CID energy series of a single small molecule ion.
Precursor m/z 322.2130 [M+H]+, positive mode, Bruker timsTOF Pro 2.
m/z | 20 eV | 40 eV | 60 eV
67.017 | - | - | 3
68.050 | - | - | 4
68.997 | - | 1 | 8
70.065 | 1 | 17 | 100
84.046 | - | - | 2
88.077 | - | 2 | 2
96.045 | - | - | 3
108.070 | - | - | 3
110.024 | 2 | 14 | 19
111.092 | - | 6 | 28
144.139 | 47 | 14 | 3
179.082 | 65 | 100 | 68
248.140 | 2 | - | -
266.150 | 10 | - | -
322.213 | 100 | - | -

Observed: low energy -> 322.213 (C17H28N3O3+) base peak; high energy -> 70.065 (C4H8N+) base peak.
{"fragments": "266.150 C13H20N3O3+; 179.082 C9H11N2O2+; 144.139 C8H18NO+; 111.092 C6H11N2+; 110.024 C5H4NO2+; 70.065 C4H8N+", "formula": "C17H27N3O3", "smiles": "Cc1nc(C(C)C)[nH]c(=O)c1C(=O)N1CCC(OCC(C)C)C1"}
